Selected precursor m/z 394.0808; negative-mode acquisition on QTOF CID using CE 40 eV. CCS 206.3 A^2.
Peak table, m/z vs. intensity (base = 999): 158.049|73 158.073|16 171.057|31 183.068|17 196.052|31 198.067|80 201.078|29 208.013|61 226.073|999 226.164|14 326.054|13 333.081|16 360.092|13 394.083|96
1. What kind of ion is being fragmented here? [M-H]-
2. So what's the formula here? C19H17N5OS2
3. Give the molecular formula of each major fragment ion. 208.013 C9H8N2S2-, 171.057 C10H7N2O-
4. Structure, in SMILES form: Cc1ccc(-c2nc(NC(=O)c3ccc(Cc4nnc[nH]4)cc3)sc2C)s1
5. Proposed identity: N-[5-methyl-4-(5-methylthiophen-2-yl)-1,3-thiazol-2-yl]-4-[(4H-1,2,4-triazol-3-yl)methyl]benzamide
